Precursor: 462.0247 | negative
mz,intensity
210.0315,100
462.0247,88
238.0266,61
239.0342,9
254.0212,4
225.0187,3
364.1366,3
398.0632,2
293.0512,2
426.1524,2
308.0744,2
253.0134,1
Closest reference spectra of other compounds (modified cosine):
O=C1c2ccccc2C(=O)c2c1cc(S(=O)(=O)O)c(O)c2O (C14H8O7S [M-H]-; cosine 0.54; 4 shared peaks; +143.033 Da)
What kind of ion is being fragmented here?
[M-H]-
Based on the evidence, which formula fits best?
C21H12F3NO6S
Output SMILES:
O=C1c2ccccc2C(=O)c2c1cc(S(=O)(=O)Nc1ccc(C(F)(F)F)cc1)c(O)c2O
Instrument:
Orbitrap ID-X
Energy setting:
stepped or merged NCE 20/45/60
